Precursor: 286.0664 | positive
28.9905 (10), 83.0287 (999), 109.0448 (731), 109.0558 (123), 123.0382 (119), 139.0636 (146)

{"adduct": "[M+H]+", "neutral_mass": "285.0583", "formula": "C11H12FN3O3S", "fragments": "109.0448 C7H6F+", "smiles": "CCc1nc(NS(=O)(=O)c2cc(C)cc(F)c2)no1", "name": "N-(5-ethyl-1,2,4-oxadiazol-3-yl)-3-fluoro-5-methylbenzene-1-sulfonamide", "instrument": "Bruker timsTOF Pro 2", "collision_energy": "60 eV"}
